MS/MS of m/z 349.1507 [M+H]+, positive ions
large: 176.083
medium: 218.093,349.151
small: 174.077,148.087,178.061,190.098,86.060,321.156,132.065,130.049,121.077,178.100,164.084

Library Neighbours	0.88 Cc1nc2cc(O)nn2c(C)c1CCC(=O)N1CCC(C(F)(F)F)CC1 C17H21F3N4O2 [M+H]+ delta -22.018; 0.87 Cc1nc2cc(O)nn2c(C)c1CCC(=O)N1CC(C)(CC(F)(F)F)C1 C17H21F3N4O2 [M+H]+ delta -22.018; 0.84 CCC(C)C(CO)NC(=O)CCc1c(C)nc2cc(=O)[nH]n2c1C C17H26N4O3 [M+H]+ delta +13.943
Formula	C16H20N4O5
Precursor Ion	C16H21N4O5+
Groups	carboxylic acid, amide, morpholine, pyrazole, pyrimidine
Name	4-(3-{2-hydroxy-5,7-dimethylpyrazolo[1,5-a]pyrimidin-6-yl}propanoyl)morpholine-2-carboxylic acid
Smiles	Cc1nc2cc(O)nn2c(C)c1CCC(=O)N1CCOC(C(=O)O)C1
Instrument	Bruker timsTOF Pro 2
Collision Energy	40 eV
Ccs	173.1
